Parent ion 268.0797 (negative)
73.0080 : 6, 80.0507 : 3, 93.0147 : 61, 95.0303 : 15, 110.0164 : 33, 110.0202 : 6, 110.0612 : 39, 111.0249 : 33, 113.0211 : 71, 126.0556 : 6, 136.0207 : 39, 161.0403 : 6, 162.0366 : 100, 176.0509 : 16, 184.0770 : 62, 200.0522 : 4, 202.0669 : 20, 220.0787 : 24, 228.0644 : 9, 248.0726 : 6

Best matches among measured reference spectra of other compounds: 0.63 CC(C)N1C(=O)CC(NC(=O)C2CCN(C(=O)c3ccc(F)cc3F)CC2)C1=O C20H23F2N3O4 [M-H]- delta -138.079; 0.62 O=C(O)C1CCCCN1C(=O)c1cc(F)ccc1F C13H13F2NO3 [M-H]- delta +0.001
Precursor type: [M-H]-
Neutral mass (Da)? 269.0863
Formula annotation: C13H13F2NO3
Elemental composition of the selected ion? C13H12F2NO3-
Which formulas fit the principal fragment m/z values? 184.0770 C12H10NO-, 162.0366 C9H5FNO-, 113.0211 C6H3F2-
Anyone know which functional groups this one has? carboxylic acid, amide, benzene ring, pyrrolidine, aryl fluoride
Give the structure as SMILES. C(=O)(c1ccc(F)cc1F)N1CCCC1(C)C(=O)O
Instrument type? Bruker timsTOF Pro 2
CE: 40 eV
Collision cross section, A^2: 155.7
